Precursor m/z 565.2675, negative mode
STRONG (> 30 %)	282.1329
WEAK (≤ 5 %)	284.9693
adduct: [2M-H]-
formula: C15H19F2NO2
instrument: Bruker timsTOF Pro 2
collision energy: stepped 20/40/60 eV
ccs: 232.3
